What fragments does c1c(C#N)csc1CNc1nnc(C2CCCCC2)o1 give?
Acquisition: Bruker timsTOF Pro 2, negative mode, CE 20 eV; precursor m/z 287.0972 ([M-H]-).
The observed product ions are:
107.991	100	C5H2NS-
161.006	3
162.014	15	C7H4N3S-
165.091	49	C8H11N3O-
287.098	48	C14H15N4OS-
Ion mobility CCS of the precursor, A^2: 176.2
